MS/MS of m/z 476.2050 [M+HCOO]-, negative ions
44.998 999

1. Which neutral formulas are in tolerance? C23H25N7O2 (-0.4 ppm), C17H32F3N3O4S (+0.5 ppm), C20H29ClF3N5 (+1.0 ppm), C21H38NO2PS2 (-3.2 ppm); 59 CHNOPSFCl formulas within 5 ppm
2. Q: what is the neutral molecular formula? C23H25N7O2
3. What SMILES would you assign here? O=C(NCCn1ncc2c(N3CCCCCC3)ncnc21)c1cc(-c2ccccc2)on1
4. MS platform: Orbitrap ID-X
5. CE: NCE 20%
